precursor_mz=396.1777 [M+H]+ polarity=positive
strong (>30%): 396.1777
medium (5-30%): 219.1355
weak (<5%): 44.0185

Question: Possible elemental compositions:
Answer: C19H21N7O3 (-0.4 ppm), C16H30NO8P (-1.2 ppm), C15H25F3N5O2P (+1.6 ppm); 47 CHNOPSFCl formulas within 5 ppm
Question: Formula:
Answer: C19H21N7O3
Question: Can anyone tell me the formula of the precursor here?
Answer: C19H22N7O3+
Question: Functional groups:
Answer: urea; benzene ring; piperazine
Question: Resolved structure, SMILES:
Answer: Cc1nnc2cc(N3CCN(C(=O)Nc4ccc5c(c4)OCCO5)CC3)cnn12
Question: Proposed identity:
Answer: N-(2,3-DIHYDRO-1,4-BENZODIOXIN-6-YL)-4-{3-METHYL-[1,2,4]TRIAZOLO[4,3-B]PYRIDAZIN-7-YL}PIPERAZINE-1-CARBOXAMIDE
Question: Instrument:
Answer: Orbitrap ID-X
Question: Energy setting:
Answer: NCE 20
